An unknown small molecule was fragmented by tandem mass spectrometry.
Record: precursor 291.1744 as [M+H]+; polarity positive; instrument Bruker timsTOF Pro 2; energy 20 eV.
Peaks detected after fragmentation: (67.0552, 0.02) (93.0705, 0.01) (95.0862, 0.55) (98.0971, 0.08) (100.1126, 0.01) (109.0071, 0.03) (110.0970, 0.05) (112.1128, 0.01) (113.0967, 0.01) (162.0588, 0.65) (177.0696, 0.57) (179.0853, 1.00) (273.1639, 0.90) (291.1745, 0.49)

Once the [M+H]+ adduct is accounted for, M = 291.1744 - 1.0073 = 290.1671 Da.
13 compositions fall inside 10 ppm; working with C13H26N2O3S (+2.4 ppm; RDBE 2).
Taking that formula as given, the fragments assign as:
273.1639 C13H25N2O2S+, loss of water (H2O)
179.0853 C6H15N2O2S+, loss of C7H12O
177.0696 C6H13N2O2S+, loss of C7H14O
162.0588 C6H12NO2S+, loss of C7H15NO
110.0970 C7H12N+, loss of C6H15NO3S
98.0971 C6H12N+, loss of C7H15NO3S
95.0862 C7H11+, loss of C6H16N2O3S
Each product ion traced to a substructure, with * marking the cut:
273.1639 *CC1(C)CCCC1NS(=O)(=O)N1CCCCCC1
179.0853 *NS(=O)(=O)N1CCCCCC1
177.0696 *NS(=O)(=O)N1CCCCCC1
162.0588 *S(=O)(=O)N1CCCCCC1
Note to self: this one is CC1(CO)CCCC1NS(=O)(=O)N1CCCCCC1, C13H26N2O3S.
